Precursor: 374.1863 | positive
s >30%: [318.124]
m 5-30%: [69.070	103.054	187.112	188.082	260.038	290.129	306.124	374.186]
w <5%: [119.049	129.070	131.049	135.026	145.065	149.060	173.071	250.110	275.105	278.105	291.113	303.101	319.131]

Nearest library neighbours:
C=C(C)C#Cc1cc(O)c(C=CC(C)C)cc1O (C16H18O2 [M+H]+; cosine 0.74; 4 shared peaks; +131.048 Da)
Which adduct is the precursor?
[M+H]+
Neutral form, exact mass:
373.1790
Formula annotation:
C23H23N3O2
Precursor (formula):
C23H24N3O2+
Top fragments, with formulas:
318.124 C19H16N3O2+; 306.124 C18H16N3O2+; 290.129 C18H16N3O+; 131.049 C9H7O+; 103.054 C8H7+; 69.070 C5H9+
IHD?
14
Elucidated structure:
COc1ccc(-n2nc(-c3ccc4c(c3)CCC(C)(C)O4)cc2CC#N)cc1
Instrument:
Orbitrap ID-X
Collision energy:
NCE 45
